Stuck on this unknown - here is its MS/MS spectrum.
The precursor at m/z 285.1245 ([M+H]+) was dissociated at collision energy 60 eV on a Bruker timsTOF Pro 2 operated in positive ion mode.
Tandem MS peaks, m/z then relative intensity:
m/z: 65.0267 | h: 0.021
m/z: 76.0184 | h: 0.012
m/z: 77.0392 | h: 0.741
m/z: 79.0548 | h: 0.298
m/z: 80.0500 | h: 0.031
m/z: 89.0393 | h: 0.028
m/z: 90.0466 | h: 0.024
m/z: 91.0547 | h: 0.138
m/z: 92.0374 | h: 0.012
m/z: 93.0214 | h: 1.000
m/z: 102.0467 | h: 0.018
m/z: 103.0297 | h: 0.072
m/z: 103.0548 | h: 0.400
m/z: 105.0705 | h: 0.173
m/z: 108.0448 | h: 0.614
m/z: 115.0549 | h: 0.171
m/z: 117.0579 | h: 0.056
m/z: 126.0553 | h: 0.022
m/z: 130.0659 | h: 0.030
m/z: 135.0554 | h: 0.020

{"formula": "C16H16N2O3", "rdbe": "10", "groups": "amide, methoxy, benzene ring, pyridine", "smiles": "c1(OC)cccc(C(=O)NC2(c3ccccc3)COC2)n1"}
